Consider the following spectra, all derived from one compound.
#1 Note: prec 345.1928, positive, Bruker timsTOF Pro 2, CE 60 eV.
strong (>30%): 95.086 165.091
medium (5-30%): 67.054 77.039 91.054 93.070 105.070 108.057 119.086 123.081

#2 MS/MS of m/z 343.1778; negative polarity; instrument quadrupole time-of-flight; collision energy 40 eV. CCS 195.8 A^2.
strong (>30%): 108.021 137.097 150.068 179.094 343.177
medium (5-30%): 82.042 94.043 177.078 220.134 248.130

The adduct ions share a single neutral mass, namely 344.1855 from 345.1928 as [M+H]+, 344.1851 from 343.1778 as [M-H]-.
Formula	C18H24N4O3
Fragments	from the [M-H]- precursor, 179.094 C8H11N4O-; 150.068 C7H8N3O-; 137.097 C9H13O-; 108.021 C4H2N3O-; 82.042 C3H4N3-
Smiles	Cc1oc(C(C)(C)C)cc1C(=O)N1CCC(C(=O)Nc2cn[nH]c2)C1
Name	1-(5-tert-butyl-2-methylfuran-3-carbonyl)-N-(1H-pyrazol-4-yl)pyrrolidine-3-carboxamide
